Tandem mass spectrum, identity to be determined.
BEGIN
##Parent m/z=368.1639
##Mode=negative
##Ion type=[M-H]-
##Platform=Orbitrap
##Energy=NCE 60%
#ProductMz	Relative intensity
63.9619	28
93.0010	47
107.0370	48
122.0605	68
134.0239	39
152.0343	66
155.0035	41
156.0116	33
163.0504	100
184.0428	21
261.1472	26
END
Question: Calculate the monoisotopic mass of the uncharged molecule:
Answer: 369.1722
Question: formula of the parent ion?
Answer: C17H26N3O4S-
Question: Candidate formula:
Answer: C17H27N3O4S
Question: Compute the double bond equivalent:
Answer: 6
Question: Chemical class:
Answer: Benzoic acids and derivatives
Question: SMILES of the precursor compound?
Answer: CCN1CCCC1CNC(=O)c1cc(S(=O)(=O)CC)c(N)cc1OC
Question: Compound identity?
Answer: amisulpride
